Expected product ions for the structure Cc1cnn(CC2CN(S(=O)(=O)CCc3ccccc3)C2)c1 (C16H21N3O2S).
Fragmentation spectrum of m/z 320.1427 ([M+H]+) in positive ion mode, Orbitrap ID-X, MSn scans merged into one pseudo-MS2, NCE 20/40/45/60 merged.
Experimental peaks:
# mz	Height	Ion
51.0229	7	C4H3+
94.0650	22	C6H8N+
95.0603	20	C5H7N2+
105.0697	20	C8H9+
121.0759	96	C7H9N2+
122.0837	23	C7H10N2+
152.1181	52	C8H14N3+
320.1426	100	C16H22N3O2S+
